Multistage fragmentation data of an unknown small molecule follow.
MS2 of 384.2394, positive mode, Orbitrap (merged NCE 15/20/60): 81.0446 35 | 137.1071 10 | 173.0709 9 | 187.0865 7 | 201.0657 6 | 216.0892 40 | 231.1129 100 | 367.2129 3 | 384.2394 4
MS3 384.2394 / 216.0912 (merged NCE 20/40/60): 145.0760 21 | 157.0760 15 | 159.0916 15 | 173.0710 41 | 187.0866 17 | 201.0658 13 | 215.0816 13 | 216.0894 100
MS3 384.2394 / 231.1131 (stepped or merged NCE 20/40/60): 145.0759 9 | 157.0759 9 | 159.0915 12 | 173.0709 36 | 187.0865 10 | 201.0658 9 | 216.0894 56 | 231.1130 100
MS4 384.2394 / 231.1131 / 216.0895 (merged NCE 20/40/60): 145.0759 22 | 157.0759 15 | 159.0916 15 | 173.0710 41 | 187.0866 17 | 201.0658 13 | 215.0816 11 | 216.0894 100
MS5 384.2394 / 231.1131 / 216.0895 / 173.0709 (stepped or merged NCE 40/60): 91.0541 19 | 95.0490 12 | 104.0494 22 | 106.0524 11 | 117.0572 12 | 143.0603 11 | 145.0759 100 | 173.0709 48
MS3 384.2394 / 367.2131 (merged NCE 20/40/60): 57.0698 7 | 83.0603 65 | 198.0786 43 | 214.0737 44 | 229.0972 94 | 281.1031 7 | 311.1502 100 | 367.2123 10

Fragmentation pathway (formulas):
C21H30N5O2+, minus C8H15N3 gives C13H15N2O2+, minus CH3 gives C12H12N2O2+, minus C2H3O gives C10H9N2O+
C21H30N5O2+, minus H3N gives C21H27N4O2+
Precursor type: [M+H]+. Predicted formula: C21H29N5O2. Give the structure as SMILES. CC(C)(C)n1cc(CNC(c2cc(OC)cc(OC)c2)c2nccn2C)cn1.
